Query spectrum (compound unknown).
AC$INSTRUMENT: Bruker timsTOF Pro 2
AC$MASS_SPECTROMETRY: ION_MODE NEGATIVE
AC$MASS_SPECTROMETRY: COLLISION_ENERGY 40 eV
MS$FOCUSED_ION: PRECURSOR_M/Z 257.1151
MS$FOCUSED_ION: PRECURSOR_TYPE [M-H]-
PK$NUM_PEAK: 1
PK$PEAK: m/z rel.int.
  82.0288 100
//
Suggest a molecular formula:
C12H14N6O
Please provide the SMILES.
CCc1cc(NCc2nocc2C)n2ncnc2n1
